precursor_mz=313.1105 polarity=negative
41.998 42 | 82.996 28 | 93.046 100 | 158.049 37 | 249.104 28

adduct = [M-H]-
formula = C16H15FN4O2
fragments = 158.049 C9H6N2O-, 93.046 C5H5N2-, 41.998 CNO-
instrument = Orbitrap ID-X
collision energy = NCE 45%
